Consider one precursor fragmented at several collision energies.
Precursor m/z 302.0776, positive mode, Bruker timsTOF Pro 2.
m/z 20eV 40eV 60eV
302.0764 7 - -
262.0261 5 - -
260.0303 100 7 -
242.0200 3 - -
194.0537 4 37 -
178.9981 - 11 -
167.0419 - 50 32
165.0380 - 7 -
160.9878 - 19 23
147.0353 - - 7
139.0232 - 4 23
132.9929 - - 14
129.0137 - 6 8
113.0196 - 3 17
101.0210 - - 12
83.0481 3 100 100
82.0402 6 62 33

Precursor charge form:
[M+H]+
Formula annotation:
C12H13F2N3O2S
Can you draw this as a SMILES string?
CC(C)n1nccc1NS(=O)(=O)c1ccc(F)cc1F
